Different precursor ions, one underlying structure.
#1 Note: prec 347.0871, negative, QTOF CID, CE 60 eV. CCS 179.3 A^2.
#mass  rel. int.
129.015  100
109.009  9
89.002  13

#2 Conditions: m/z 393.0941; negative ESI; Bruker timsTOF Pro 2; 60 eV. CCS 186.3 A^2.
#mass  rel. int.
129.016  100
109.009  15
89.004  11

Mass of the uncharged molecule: 348.0944 from 347.0871 as [M-H]-, 348.0959 from 393.0941 as [M+HCOO]-.
{"formula": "C14H18F2N2O4S", "fragments": "from the [M-H]- precursor, 109.009 C6H2FO-, 89.002 C6HO-", "smiles": "CS(=O)(=O)C1CCN(C(=O)NCCOc2ccc(F)cc2F)C1"}
